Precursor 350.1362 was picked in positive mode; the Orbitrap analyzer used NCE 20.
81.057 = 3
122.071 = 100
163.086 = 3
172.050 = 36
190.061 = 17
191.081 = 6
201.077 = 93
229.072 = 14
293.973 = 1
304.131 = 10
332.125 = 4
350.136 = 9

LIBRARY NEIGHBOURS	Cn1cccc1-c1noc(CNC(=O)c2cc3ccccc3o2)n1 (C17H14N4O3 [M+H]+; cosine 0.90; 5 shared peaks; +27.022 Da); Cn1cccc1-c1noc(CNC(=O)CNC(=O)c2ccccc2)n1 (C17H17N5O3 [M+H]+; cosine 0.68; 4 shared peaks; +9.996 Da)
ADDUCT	[M+H]+
FORMULA	C17H15N7O2
FRAGMENTS	201.077 C10H9N4O+; 172.050 C9H6N3O+; 122.071 C6H8N3+
RDBE	14
SMILES	Cn1cccc1-c1noc(CNC(=O)c2cnn(-c3ccccc3)n2)n1
